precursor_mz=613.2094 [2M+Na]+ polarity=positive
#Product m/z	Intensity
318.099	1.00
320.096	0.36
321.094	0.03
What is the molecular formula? C14H18ClN3O2
Rings/DBs: 7
Instrument: Bruker timsTOF Pro 2
Energy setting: 20 eV
CCS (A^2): 250.6
